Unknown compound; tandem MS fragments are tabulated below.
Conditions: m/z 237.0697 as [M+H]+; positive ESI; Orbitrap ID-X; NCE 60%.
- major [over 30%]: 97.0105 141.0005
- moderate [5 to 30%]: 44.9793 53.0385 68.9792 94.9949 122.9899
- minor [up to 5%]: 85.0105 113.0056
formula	C11H12N2O2S
smiles	Cc1cc(C)n(Cc2csc(C(=O)O)c2)n1
